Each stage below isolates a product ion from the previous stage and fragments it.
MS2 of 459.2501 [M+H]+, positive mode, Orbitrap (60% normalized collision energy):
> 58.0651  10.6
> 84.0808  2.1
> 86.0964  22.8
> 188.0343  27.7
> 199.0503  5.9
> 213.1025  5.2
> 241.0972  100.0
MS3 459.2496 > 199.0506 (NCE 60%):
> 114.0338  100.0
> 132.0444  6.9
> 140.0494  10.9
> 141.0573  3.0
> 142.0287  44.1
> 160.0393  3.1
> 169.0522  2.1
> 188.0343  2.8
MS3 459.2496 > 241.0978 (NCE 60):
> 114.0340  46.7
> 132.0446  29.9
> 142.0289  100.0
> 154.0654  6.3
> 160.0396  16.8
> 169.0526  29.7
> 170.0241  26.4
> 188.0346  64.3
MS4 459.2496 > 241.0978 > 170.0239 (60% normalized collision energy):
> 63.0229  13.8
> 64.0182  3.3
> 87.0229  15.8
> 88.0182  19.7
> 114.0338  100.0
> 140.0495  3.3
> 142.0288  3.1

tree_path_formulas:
C26H31N6O2+ -(C15H24N4)-> C11H7N2O2+
C26H31N6O2+ -(C12H18N4)-> C14H13N2O2+ -(C4H9N)-> C10H4NO2+
FORMULA	C26H30N6O2
SMILES	CC1CCNC(=O)c2cc3ccc(C(=O)Nc4nc5ccccc5n4CCCN(C)C)cc3n21
